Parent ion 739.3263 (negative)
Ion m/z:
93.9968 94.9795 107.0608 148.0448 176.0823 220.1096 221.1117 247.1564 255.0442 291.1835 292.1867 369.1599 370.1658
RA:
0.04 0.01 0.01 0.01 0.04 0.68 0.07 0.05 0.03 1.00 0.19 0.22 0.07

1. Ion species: [2M-H]-
2. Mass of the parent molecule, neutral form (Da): 370.1675
3. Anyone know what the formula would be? C16H26N4O4S
4. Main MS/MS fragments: 369.1599 C16H25N4O4S-; 291.1835 C15H23N4O2-; 220.1096 C11H14N3O2-
5. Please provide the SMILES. CC1Cc2c(C(=O)N3CCN(S(C)(=O)=O)CC3(C)C)n[nH]c2C(C)O1
6. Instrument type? Bruker timsTOF Pro 2
7. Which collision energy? 60 eV
8. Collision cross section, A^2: 265.9
